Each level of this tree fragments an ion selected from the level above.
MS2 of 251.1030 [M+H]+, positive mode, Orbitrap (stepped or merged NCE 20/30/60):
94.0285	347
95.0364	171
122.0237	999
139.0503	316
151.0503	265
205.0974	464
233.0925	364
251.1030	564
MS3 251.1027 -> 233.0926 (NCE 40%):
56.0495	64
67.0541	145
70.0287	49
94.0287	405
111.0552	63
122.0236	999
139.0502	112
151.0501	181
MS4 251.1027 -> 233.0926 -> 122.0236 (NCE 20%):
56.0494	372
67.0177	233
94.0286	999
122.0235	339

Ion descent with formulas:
C12H15N2O4+ -(H2O)-> C12H13N2O3+ -(C6H9NO)-> C6H4NO2+
Neutral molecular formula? C12H14N2O4
Any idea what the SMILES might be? O=C(NCC1(C(=O)O)CCC1)c1cc[nH]c(=O)c1
What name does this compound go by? 1-{[(2-oxo-1,2-dihydropyridin-4-yl)formamido]methyl}cyclobutane-1-carboxylic acid
